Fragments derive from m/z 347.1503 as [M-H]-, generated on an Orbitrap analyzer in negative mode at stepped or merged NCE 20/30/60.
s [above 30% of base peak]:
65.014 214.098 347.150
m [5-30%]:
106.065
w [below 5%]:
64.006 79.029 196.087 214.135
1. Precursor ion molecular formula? C20H19N4O2-
2. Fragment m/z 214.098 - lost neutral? C8H7NO
3. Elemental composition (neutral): C20H20N4O2
4. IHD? 13
5. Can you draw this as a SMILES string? N(C(=O)c1cc(C(=O)Nc2ccccc2C)nn1C)c1ccccc1C
6. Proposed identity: 1-methyl-N~3~,N~5~-bis(2-methylphenyl)-1H-pyrazole-3,5-dicarboxamide
